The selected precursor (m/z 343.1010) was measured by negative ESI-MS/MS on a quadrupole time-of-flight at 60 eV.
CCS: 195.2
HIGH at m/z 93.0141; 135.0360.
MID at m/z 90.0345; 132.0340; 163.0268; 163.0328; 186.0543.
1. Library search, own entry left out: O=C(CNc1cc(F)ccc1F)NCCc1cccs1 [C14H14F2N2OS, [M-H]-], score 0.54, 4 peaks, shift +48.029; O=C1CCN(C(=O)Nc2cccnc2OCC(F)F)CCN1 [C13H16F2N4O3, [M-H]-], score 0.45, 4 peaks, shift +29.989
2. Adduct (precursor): [M-H]-
3. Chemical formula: C17H14F2N4O2
4. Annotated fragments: 93.0141 C6H2F-
5. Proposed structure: c1(OC)ccc(-c2nc(CNC(=O)c3ccc(F)cc3F)n[nH]2)cc1
6. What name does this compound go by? 2,4-difluoro-N-{[5-(4-methoxyphenyl)-1H-1,2,4-triazol-3-yl]methyl}benzamide
